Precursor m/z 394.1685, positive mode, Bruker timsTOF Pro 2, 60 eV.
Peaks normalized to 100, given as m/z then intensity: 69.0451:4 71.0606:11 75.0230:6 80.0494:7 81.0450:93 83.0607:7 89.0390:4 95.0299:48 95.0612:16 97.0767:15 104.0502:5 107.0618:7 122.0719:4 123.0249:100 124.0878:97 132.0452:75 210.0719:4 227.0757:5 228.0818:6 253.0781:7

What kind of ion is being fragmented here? [M+H]+. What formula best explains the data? C21H20FN5O2. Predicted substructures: amide; urea; benzene ring; imidazole; aryl fluoride. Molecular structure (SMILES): O=C(Nc1cccc(CNC(=O)N2CCn3cncc3C2)c1)c1ccc(F)cc1. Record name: N-{[3-(4-fluorobenzamido)phenyl]methyl}-5H,6H,7H,8H-imidazo[1,5-a]pyrazine-7-carboxamide.
